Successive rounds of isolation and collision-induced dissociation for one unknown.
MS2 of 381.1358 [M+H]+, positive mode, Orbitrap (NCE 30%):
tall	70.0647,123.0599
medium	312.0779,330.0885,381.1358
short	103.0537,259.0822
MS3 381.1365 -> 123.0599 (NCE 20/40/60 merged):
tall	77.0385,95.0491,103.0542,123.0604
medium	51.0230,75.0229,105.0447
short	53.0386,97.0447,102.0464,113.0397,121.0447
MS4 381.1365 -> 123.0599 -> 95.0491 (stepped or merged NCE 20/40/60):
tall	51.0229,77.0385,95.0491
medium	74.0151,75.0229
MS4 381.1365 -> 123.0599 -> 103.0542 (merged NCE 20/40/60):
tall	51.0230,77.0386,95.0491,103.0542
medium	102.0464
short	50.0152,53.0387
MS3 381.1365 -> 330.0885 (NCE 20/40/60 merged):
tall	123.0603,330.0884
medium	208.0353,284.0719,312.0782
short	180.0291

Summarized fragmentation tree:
C20H18FN4O3+ -(C12H10N4O3)-> C8H8F+ -(FH)-> C8H7+
C20H18FN4O3+ -(CH6FN)-> C19H12N3O3+
{"formula": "C20H17FN4O3", "smiles": "O=C1c2cc3nnn(CCc4cccc(F)c4)c(=O)c3cc2OCN1C1CC1", "name": "Tulrampator"}
